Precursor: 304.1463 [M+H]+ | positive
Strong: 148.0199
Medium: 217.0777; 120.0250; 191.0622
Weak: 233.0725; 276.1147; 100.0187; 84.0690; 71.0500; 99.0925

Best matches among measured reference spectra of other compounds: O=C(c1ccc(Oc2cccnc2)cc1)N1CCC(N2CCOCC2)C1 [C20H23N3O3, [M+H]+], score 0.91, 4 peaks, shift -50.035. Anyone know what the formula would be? C16H18FN3O2. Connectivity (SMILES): N#Cc1cc(C(=O)N2CCN(C3CCOC3)CC2)ccc1F. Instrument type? Bruker timsTOF Pro 2. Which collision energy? 40 eV. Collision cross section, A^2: 180.0.
